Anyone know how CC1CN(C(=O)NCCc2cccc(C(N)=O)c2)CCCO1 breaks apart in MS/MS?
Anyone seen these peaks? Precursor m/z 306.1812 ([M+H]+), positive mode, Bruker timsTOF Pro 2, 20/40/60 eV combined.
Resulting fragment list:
#m/z (Th)	rel_int	ion
306.1816	0.08	C16H24N3O3+
289.1553	0.16	C16H21N2O3+
174.0556	0.07	C10H8NO2+
142.0871	0.04	C7H12NO2+
131.0504	0.02	C9H7O+
118.0660	0.03	C8H8N+
116.1076	1.00	C6H14NO+
114.0922	0.12	C6H12NO+
103.0551	0.03	C8H7+
98.0973	0.09	C6H12N+
86.0606	0.04	C4H8NO+
72.0819	0.06	C4H10N+
Ion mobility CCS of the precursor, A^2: 164.4
